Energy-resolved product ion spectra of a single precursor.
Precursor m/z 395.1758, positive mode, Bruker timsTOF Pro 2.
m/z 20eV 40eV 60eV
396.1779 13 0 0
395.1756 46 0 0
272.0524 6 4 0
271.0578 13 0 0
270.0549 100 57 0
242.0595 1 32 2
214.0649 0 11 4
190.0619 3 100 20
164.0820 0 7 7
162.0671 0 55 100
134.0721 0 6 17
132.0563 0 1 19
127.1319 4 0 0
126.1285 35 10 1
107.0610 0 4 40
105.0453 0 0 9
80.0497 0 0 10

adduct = [M+H]+
fragments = 242.0595 C9H12N3O3S+; 190.0619 C9H8N3O2+; 162.0671 C8H8N3O+; 134.0721 C7H8N3+; 132.0563 C7H6N3+; 126.1285 C8H16N+; 107.0610 C6H7N2+
formula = C18H26N4O4S
smiles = CS(=O)(=O)N1CCc2c(ncn(CC(=O)N(C3CCCC3)C3CC3)c2=O)C1
name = N-cyclopentyl-N-cyclopropyl-2-{7-methanesulfonyl-4-oxo-3H,4H,5H,6H,7H,8H-pyrido[3,4-d]pyrimidin-3-yl}acetamide
